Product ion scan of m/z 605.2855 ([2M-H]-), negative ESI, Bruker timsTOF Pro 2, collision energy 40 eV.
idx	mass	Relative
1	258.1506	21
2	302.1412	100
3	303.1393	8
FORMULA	C17H21NO4
PRECURSOR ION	C34H41N2O8-
SMILES	C1CC2CCC1(C(=O)Nc1cc(COC)cc(C(=O)O)c1)C2
